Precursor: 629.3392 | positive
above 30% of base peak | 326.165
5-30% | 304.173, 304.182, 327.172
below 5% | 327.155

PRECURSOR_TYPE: [2M+Na]+. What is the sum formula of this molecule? C17H22FN3O. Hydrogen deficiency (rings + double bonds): 8. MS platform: Bruker timsTOF Pro 2. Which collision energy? 20 eV. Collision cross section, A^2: 245.6.
